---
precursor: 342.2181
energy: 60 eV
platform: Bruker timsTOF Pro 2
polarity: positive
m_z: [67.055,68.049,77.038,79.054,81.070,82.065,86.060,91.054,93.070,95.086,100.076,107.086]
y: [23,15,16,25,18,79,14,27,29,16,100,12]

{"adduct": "[M+H]+", "formula": "C20H27N3O2", "smiles": "N#Cc1ccccc1NC(=O)CCN1CC(O)CC1C1CCCCC1"}
